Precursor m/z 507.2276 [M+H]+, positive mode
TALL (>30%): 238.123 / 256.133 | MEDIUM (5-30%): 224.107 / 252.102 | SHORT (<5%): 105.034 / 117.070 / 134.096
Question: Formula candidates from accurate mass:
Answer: C24H31F5N2O4 (-0.1 ppm), C32H30N2O4 (-0.5 ppm), C21H41ClFO8P (-1.7 ppm), C17H38Cl2FN8O2P (-2.6 ppm); 146 CHNOPSFCl formulas within 5 ppm
Question: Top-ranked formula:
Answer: C32H30N2O4
Question: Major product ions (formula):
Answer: 256.133 C16H18NO2+; 252.102 C16H14NO2+; 238.123 C16H16NO+; 224.107 C15H14NO+
Question: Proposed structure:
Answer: O=C(NC(COC(=O)C(Cc1ccccc1)NC(=O)c1ccccc1)Cc1ccccc1)c1ccccc1
Question: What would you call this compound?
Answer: Asperphenamate
Question: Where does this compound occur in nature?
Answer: Penicillium spathulatum, Begonia nantoensis, Penicillium megasporum, Penicillium brevicompactum and 1 more
Question: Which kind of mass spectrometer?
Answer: Orbitrap ID-X
Question: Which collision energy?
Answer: 20% (normalized)
